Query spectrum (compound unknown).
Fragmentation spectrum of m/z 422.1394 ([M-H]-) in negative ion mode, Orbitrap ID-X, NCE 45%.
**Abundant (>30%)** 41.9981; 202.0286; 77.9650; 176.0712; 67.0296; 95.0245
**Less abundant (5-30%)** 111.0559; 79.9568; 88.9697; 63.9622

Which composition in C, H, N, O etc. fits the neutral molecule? C19H25N3O6S
Deduced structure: CCCOc1ccc(C(=O)NS(=O)(=O)c2cnn3c2OCCC3)c(OCCC)c1
